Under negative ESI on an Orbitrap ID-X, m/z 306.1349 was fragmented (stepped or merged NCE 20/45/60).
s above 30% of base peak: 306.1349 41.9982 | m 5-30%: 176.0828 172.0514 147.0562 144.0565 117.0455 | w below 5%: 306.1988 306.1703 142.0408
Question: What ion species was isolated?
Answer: [M-H]-
Question: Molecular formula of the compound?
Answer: C17H17N5O
Question: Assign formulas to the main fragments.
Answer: 176.0828 C9H10N3O-, 172.0514 C9H6N3O-, 147.0562 C8H7N2O-, 144.0565 C8H6N3-, 117.0455 C7H5N2-, 41.9982 CNO-
Question: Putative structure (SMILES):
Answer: Cc1cc(C(=O)NCc2nc3ccccc3[nH]2)nc(C2CC2)n1
